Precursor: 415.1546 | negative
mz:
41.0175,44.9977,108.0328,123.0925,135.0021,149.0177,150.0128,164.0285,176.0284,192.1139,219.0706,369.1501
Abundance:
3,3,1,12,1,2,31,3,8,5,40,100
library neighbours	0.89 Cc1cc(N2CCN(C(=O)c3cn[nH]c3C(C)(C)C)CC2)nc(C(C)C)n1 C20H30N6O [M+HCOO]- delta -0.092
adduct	[M+HCOO]-
candidate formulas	C16H32FO2PS2 (-0.4 ppm), C17H26N2O5S (+0.4 ppm), C18H22N6OS (-3.2 ppm), C14H24F6O4 (-4.0 ppm); 44 CHNOPSFCl formulas within 5 ppm
formula	C18H22N6OS
fragments	369.1501 C18H21N6OS-; 219.0706 C10H11N4S-; 176.0284 C8H6N3S-; 150.0128 C6H4N3S-; 123.0925 C7H11N2-
neutral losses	CH2O2 (formic acid from the adduct) to 369.1501
smiles	n1cnc2sccc2c1N1CCN(C(=O)c2cn[nH]c2C(C)(C)C)CC1
instrument	Orbitrap ID-X, MSn scans merged into one pseudo-MS2
collision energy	merged NCE 15/20/40/60
